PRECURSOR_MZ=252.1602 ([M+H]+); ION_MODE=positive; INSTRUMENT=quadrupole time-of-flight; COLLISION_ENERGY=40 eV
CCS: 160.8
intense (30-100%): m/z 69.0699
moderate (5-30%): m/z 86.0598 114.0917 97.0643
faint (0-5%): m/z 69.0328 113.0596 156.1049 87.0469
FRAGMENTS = 114.0917 C6H12NO+, 86.0598 C4H8NO+, 69.0699 C5H9+
FORMULA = C14H21NO3
SMILES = C#CCCOC(=O)CC(C)NC(=O)C1CCCC1
